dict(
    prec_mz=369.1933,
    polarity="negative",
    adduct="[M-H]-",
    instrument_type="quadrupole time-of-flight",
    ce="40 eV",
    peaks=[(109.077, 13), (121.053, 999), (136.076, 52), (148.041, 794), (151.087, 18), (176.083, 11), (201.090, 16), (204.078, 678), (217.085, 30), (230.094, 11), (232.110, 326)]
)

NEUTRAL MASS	370.2005
PRECURSOR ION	C20H25N4O3-
FRAGMENTS	232.110 C12H14N3O2-, 204.078 C10H10N3O2-, 148.041 C8H6NO2-
FORMULA	C20H26N4O3
RDBE	10
GROUPS	amide; methoxy; benzene ring; pyrrolidine; pyrazole
SMILES	CCc1nn(C)cc1C(=O)N1CCCC1C(=O)Nc1cc(C)ccc1OC
